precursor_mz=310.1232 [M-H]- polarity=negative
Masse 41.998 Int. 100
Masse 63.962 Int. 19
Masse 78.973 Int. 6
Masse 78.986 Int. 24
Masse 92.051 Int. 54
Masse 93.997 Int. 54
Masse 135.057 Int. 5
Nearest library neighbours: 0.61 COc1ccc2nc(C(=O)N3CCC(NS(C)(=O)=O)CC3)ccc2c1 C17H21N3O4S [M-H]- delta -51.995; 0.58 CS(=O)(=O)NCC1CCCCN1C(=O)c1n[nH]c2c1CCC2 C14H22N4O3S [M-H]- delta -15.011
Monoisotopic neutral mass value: 311.1304
Formula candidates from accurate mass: C14H21N3O3S (+0.4 ppm), C15H14FN7 (+3.2 ppm), C11H19F2N3O5 (+3.9 ppm); 17 CHNOPSFCl formulas within 5 ppm
Write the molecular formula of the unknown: C14H21N3O3S
Which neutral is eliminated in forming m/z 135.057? C7H13NO2S
Identify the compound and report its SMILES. Cc1ncccc1C(=O)NCC1CCN(S(C)(=O)=O)CC1
Which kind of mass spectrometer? Orbitrap ID-X
Energy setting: NCE 60
